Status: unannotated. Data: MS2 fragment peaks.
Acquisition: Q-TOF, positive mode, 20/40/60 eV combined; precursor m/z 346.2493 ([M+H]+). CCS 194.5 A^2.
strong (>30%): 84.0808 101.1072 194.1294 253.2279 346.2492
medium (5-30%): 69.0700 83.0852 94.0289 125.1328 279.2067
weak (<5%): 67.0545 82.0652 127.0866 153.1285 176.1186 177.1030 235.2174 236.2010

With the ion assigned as [M+H]+, the free molecule has mass 346.2493 - 1.0073 = 345.2420.
Got 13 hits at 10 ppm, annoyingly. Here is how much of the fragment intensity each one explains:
C20H31N3O2 +1.1 ppm, 100%
C15H32ClN7 +3.6 ppm, 83%
C18H36NO3P -3.6 ppm, 64%
C13H28FN9O +5.6 ppm, 84%
The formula C20H31N3O2 best accounts for the observed fragments, at +1.1 ppm and RDBE 7.
My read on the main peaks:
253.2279 C15H29N2O+, loss of C5H3NO
194.1294 C10H16N3O+, loss of C10H16O
125.1328 C9H17+, loss of C11H15N3O2
101.1072 C5H13N2+, loss of C15H19NO2
84.0808 C5H10N+, loss of C15H22N2O2; tetrahydropyridinium (piperidine type)
83.0852 C6H11+, loss of C14H21N3O2
69.0700 C5H9+, loss of C15H23N3O2
For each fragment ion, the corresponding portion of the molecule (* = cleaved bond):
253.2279 *NC1CCN(C(=O)C2CCC(C(C)C)CC2)CC1
194.1294 *N1CCC(NC(=O)c2ccc[nH]2)CC1
125.1328 *C1CCC(C(C)C)CC1
101.1072 *NC1CCN(*)CC1
Result: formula C20H31N3O2, SMILES CC(C)C1CCC(C(=O)N2CCC(NC(=O)c3ccc[nH]3)CC2)CC1
